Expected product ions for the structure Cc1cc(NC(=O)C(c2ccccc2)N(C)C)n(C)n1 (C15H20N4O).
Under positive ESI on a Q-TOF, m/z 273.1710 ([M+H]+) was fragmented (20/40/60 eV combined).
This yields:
'91.0546','8' <C7H7+>
'118.0655','9' <C8H8N+>
'134.0969','100' <C9H12N+>
'200.1185','13' <C12H14N3+>
'228.1134','8' <C13H14N3O+>
'273.1714','3' <C15H21N4O+>
